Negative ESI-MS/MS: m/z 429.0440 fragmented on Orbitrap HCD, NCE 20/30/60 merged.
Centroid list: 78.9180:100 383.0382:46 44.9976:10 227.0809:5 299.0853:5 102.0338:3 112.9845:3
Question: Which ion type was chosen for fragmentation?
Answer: [M+HCOO]-
Question: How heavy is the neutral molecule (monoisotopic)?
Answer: 384.0473
Question: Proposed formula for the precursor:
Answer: C20H18BrN2O4-
Question: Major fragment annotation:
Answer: 383.0382 C19H16BrN2O2-, 227.0809 C13H11N2O2-, 102.0338 C7H4N-, 78.9180 Br-
Question: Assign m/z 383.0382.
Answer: C19H16BrN2O2-
Question: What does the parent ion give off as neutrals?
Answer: CH2O2 (formic acid from the adduct) to 383.0382
Question: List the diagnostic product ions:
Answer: 78.9180 = bromide
Question: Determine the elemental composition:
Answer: C19H17BrN2O2
Question: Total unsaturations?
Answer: 12
Question: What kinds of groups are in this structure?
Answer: amide; lactam; benzene ring; aryl bromide
Question: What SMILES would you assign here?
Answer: O=C(Nc1cc2c3c(c1)CCC(=O)N3CCC2)c1ccccc1Br
